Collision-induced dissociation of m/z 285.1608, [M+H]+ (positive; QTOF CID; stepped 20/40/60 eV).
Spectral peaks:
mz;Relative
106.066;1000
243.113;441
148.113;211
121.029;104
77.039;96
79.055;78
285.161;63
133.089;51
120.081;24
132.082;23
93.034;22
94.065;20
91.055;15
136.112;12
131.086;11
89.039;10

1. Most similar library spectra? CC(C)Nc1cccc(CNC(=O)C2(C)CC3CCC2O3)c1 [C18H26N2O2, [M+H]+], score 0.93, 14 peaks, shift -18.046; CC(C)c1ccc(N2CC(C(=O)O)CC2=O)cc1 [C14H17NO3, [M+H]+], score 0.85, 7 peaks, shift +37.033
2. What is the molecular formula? C17H20N2O2
3. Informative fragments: 77.039 = phenyl
4. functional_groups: amide, phenol, aniline nitrogen, benzene ring
5. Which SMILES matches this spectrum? CC(C)Nc1cccc(CNC(=O)c2cccc(O)c2)c1
